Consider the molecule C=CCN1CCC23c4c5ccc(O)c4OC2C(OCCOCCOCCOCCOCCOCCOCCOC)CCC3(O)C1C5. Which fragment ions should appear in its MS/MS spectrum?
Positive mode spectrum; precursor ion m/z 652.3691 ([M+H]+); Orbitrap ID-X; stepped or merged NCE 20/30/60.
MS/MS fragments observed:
59.049;9 C3H7O+, 103.075;7 C5H11O2+, 161.060;6 C10H9O2+, 165.070;5, 172.112;5, 211.076;13 C14H11O2+, 212.071;46 C13H10NO2+, 252.102;6 C16H14NO2+, 253.110;26 C16H15NO2+, 294.149;100 C19H20NO2+, 634.359;8 C34H52NO10+, 652.368;6 C34H54NO11+
